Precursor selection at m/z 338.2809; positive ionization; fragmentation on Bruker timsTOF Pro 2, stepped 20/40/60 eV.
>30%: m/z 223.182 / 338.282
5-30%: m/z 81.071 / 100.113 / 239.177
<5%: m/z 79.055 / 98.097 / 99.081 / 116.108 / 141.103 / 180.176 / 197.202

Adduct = [M+H]+
Neutral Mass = 337.2729
Precursor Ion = C19H36N3O2+
Fragments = 223.182 C13H23N2O+, 100.113 C6H14N+, 81.071 C6H9+
Formula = C19H35N3O2
Rdbe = 4
Groups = alcohol; tertiary amine; urea; piperidine
Smiles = CC1CCN(C2CCC(NC(=O)NCC3(CCO)CC3)CC2)CC1
